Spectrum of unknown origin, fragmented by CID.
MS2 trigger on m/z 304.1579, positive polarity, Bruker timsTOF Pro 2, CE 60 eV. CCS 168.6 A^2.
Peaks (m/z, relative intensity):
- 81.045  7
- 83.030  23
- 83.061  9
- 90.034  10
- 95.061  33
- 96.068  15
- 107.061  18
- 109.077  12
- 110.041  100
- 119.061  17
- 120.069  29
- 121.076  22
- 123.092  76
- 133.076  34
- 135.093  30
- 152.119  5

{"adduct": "[M+H]+", "formula": "C15H18FN5O", "smiles": "Cn1ccnc1C1CCN(C(=O)NCc2ncccc2F)C1"}
